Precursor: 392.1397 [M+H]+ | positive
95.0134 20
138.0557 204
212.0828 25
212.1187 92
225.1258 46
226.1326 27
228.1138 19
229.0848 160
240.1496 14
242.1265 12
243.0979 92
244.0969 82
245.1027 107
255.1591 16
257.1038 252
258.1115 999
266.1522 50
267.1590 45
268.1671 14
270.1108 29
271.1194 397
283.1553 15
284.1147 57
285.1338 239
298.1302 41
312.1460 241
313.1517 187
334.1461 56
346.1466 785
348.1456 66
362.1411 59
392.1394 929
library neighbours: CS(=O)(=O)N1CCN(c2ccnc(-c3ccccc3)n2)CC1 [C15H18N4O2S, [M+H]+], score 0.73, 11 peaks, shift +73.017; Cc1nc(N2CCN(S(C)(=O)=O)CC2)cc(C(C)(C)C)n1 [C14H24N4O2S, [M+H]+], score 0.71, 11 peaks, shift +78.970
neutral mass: 391.1314
formula: C17H21N5O4S
groups: nitro; sulfonamide; benzene ring; piperazine; pyrimidine
smiles: c1cc(-c2nc(CC)cc(N3CCN(S(C)(=O)=O)CC3)n2)ccc1[N+](=O)[O-]
instrument: Bruker timsTOF Pro 2
collision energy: 40 eV
ccs: 193.4
